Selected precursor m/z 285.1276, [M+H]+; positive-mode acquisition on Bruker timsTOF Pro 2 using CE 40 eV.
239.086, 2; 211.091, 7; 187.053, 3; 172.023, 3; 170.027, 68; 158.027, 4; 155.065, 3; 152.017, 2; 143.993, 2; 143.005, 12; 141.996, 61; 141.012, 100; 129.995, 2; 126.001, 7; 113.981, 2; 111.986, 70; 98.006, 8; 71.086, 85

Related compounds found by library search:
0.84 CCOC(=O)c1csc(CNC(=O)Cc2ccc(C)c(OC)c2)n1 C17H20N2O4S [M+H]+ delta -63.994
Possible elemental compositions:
C13H20N2O3S (+3.0 ppm), C12H22ClFO4 (+4.4 ppm), C16H16F4 (+5.3 ppm), C15H18F2O3 (-7.3 ppm); 30 CHNOPSFCl formulas within 10 ppm
Formula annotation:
C13H20N2O3S
Precursor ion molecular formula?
C13H21N2O3S+
Annotate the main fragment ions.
170.027 C7H8NO2S+, 141.996 C5H4NO2S+, 141.012 C5H5N2OS+, 111.986 C4H2NOS+, 71.086 C5H11+
Canonical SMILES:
CCOC(=O)c1csc(CNC(=O)C(C)(C)CC)n1
